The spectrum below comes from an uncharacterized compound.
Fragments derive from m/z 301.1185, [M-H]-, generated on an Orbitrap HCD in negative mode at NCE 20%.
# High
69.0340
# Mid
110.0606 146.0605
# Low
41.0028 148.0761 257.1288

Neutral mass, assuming [M-H]-: 301.1185 + 1.0073 = 302.1258 Da.
Got 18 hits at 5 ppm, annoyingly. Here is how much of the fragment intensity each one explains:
C11H19ClN6O2 -0.1 ppm, 100%
C10H19N6O3P +0.5 ppm, 98%
C9H15FN8O3 +2.2 ppm, 98%
C14H20F2N2OS -2.2 ppm, 98%
C16H18N2O4 -2.9 ppm, 100%
Equal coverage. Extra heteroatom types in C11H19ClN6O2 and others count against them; C16H18N2O4 stands (-2.9 ppm, RDBE 9).
The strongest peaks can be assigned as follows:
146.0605 C9H8NO-, loss of C7H9NO3
110.0606 C6H8NO-, loss of C10H9NO3
Final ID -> Cc1noc(C)c1CN1CCOc2ccccc2C1C(=O)O | C16H18N2O4
